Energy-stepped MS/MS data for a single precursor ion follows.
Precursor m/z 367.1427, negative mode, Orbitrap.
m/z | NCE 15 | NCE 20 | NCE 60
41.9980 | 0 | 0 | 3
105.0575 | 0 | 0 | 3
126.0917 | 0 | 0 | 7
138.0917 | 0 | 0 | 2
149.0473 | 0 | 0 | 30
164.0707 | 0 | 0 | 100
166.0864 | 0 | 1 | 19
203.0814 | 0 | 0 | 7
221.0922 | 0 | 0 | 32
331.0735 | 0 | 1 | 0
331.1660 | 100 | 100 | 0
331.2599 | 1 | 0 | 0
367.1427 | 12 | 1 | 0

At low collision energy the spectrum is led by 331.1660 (C18H23N2O4-); at high energy, 164.0707 (C9H10NO2-) takes over.
Adduct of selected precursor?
[M+Cl]-
State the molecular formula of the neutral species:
C18H24N2O4
Proposed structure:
COC(=O)c1ccc(NC(=O)CNC(=O)C2CCCCC2)c(C)c1
Name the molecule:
Methyl 4-(2-(cyclohexanecarboxamido)acetamido)-3-methylbenzoate
